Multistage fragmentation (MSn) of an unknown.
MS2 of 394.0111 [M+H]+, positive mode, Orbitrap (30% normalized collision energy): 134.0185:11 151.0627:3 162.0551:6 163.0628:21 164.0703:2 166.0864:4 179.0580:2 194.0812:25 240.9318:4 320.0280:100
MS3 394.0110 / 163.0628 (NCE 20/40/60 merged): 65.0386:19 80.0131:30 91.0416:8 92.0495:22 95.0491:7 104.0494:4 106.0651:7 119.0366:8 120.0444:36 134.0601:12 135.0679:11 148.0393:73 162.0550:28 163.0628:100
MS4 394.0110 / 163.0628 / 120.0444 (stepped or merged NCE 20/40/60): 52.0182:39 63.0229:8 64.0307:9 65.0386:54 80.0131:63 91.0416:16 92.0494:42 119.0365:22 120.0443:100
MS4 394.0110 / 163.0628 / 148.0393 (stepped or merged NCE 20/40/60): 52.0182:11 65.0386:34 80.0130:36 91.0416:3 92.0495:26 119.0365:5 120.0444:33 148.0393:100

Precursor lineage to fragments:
C17H17BrNO3S+, minus C8H8BrOS gives C9H9NO2+, minus C2H3O gives C7H6NO+
C17H17BrNO3S+, minus C8H8BrOS gives C9H9NO2+, minus CH3 gives C8H6NO2+
Formula	C17H16BrNO3S
Class	Methoxybenzenes
Smiles	COc1ccc(N2C(=O)CSC2c2cccc(Br)c2)c(OC)c1
